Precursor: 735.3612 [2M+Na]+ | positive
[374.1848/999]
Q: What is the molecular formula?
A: C19H24N4O3
Q: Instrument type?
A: Bruker timsTOF Pro 2
Q: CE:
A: stepped 20/40/60 eV
Q: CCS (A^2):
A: 270.3
